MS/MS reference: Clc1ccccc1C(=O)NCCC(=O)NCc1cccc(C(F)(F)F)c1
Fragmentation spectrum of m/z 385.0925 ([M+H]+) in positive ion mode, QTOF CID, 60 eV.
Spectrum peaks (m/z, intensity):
159.0423,196 "C8H6F3+"
138.9950,1000 "C7H4ClO+"
110.9998,403
109.0452,29 "C7H6F+"
75.0228,47 "C6H3+"
CCS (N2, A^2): 189.0
